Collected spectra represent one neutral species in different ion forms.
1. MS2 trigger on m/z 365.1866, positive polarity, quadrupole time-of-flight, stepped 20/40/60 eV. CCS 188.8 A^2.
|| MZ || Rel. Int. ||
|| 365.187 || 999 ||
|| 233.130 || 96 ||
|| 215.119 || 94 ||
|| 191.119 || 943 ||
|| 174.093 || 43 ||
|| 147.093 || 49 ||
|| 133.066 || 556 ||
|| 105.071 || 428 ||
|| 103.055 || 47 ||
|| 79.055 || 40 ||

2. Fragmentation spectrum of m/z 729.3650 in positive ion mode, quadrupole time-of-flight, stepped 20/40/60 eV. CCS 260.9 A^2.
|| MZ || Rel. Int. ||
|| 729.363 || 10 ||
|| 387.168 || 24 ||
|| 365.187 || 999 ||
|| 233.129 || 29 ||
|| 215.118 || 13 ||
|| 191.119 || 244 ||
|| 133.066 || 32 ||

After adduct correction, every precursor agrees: 364.1793 from 365.1866 as [M+H]+; 364.1789 from 729.3650 as [2M+H]+.
FORMULA	C22H24N2O3
FRAGMENTS	from the [M+H]+ precursor, 233.130 C13H17N2O2+; 215.119 C13H15N2O+; 191.119 C11H15N2O+; 133.066 C9H9O+; 105.071 C8H9+
SMILES	O=C(CC1CCOc2ccccc21)Nc1cccc(N2CCCCC2=O)c1
